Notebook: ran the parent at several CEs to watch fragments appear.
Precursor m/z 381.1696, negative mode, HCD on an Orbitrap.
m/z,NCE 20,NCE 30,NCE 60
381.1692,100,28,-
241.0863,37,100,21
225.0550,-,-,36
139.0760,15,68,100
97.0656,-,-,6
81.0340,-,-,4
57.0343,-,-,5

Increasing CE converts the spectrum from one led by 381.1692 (C23H25O5-) to one led by 139.0760 (C8H11O2-).
- Identify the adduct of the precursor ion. [M-H]-
- Fragment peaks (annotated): 241.0863 C15H13O3-; 225.0550 C14H9O3-; 139.0760 C8H11O2-
- Which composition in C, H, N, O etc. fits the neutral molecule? C23H26O5
- Can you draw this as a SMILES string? C1(=O)CC(C)(C)CC2=C1C(c1ccc(O)cc1O)C1=C(CC(C)(C)CC1=O)O2
